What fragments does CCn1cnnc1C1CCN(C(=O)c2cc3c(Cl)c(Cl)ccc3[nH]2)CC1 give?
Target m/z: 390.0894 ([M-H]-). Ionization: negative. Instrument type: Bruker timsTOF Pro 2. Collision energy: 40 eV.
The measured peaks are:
strong (>30%): 183.972 [C8H4Cl2N-] 390.088 [C18H18Cl2N5O-]
medium (5-30%): 182.965 [C8H3Cl2N-] 226.978 [C9H5Cl2N2O-] 289.096 [C16H11N5O-] 320.035 362.058 [C16H14Cl2N5O-]
weak (<5%): 151.099 [C7H11N4-] 204.010 252.995 [C11H7Cl2N2O-] 334.051 362.089
